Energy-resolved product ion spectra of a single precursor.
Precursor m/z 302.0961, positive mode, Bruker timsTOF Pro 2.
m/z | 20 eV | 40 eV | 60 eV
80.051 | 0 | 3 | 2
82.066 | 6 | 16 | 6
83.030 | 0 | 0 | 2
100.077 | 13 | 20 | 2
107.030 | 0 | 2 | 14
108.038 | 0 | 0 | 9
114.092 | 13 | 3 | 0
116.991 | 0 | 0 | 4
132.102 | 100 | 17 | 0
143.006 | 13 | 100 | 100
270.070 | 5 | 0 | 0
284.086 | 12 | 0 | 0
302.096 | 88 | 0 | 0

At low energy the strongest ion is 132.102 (C6H14NO2+), but at high energy 143.006 (C7H5ClF+) outgrows it.
1. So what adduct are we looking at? [M+H]+
2. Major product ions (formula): 284.086 C14H16ClFNO2+, 143.006 C7H5ClF+, 132.102 C6H14NO2+, 114.092 C6H12NO+, 107.030 C7H4F+, 100.077 C5H10NO+, 82.066 C5H8N+
3. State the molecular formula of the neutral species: C14H17ClFNO3
4. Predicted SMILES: N1(C(=O)Cc2ccc(F)cc2Cl)CC(OC)CC1CO
